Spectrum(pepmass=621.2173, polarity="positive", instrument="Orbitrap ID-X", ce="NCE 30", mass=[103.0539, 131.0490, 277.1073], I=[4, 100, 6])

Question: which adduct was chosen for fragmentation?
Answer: [M+H]+
Question: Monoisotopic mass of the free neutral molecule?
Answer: 620.2105
Question: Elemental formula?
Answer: C30H36O14
Question: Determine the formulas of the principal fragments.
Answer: 277.1073 C15H17O5+, 131.0490 C9H7O+, 103.0539 C8H7+
Question: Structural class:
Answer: Terpene glycosides
Question: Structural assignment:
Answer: CC1=CC(=O)C2(OC3OC(C)C(O)C(OC(=O)C=Cc4ccccc4)C3O)C=COC(OC3OC(CO)C(O)C(O)C3O)C12
